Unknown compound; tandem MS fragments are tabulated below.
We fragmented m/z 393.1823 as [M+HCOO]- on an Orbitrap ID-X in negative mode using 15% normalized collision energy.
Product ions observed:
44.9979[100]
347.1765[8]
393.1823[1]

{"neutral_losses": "CH2O2 (formic acid from the adduct) to 347.1765", "formula": "C22H24N2O2", "smiles": "CCn1cc(C(=O)NCC2(C(O)c3ccccc3)CC2)c2ccccc21"}
